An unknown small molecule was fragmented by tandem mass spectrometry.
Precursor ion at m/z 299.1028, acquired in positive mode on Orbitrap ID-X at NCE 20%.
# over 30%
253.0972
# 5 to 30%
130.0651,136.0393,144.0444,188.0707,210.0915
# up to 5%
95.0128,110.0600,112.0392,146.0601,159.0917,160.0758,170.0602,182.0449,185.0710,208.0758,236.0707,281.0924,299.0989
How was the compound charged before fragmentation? [M+H]+
Mass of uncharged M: 298.0954
Looking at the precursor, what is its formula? C16H15N2O4+
Major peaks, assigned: 253.0972 C15H13N2O2+, 188.0707 C11H10NO2+, 130.0651 C9H8N+
m/z 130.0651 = C9H8N+
What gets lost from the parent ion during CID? CH2O2 (formic acid (or H2O + CO)) to 253.0972
Indicative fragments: 130.0651 = indolylmethyl (quinolinium)
Predicted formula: C16H14N2O4
RDBE: 11
Chemical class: Carboxylic acids and derivatives / Amino acids, peptides, and analogues
What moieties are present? carboxylic acid; amide; benzene ring; indole; furan
Identified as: 2-[(Furan-2-carbonyl)-amino]-3-(1H-indol-3-yl)-propionic acid
Structural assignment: O=C(NC(Cc1c[nH]c2ccccc12)C(=O)O)c1ccco1
